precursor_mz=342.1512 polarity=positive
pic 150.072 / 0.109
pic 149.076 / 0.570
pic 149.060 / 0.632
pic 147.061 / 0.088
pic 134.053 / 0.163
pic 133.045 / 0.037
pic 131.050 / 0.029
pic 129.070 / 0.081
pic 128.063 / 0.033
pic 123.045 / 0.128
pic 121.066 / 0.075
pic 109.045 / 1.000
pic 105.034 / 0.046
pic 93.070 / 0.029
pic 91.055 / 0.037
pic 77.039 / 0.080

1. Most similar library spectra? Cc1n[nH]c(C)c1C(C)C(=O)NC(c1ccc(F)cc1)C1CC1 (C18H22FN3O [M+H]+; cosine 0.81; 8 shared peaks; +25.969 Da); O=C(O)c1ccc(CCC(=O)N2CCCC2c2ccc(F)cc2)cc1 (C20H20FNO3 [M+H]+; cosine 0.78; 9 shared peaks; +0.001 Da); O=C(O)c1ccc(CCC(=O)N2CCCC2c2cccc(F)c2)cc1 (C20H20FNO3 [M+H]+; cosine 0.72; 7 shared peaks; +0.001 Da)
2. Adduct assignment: [M+H]+
3. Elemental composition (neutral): C20H20FNO3
4. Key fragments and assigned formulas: 149.076 C10H10F+; 149.060 C9H9O2+; 109.045 C7H6F+
5. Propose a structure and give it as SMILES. c12cc(F)ccc1C(NC(=O)Cc1ccc3c(c1)OCCO3)CCC2
6. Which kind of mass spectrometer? Bruker timsTOF Pro 2
7. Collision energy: 60 eV
8. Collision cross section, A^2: 183.5
